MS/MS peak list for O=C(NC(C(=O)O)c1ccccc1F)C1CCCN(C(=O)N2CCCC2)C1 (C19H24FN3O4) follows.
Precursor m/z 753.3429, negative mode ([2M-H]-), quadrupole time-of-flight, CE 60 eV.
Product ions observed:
big peaks [30-100%]: 102.035 [C7H4N-]; 186.092 [C12H12NO-]; 206.098 [C12H13FNO-]; 261.105 [C14H14FN2O2-]; 312.172 [C18H22N3O2-]. mid-size peaks [5-30%]: 80.051 [C5H6N-]; 83.050 [C5H7O-]; 110.061 [C6H8NO-]; 198.092 [C13H12NO-]; 218.099 [C13H13FNO-].
Collision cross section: 267.2
